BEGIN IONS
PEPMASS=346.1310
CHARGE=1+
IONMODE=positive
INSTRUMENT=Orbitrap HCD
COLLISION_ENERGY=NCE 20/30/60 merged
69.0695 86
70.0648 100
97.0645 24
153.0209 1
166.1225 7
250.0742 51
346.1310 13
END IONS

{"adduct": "[M+H]+", "neutral_mass": "345.1244", "precursor_ion": "C18H21ClN3O2+", "fragments": "250.0742 C12H13ClN3O+, 70.0648 C4H8N+, 69.0695 C5H9+", "diagnostic_ions": "70.0648 = pyrrolinium (proline/pyrrolidine immonium)", "formula": "C18H20ClN3O2", "rdbe": "10", "groups": "amide; benzene ring; pyrrolidine; aryl chloride", "smiles": "O=C(C1CCCC1)N1CCCC1c1nc(-c2cccc(Cl)c2)no1", "name": "3-(3-CHLOROPHENYL)-5-(1-CYCLOPENTANECARBONYLPYRROLIDIN-2-YL)-1,2,4-OXADIAZOLE"}
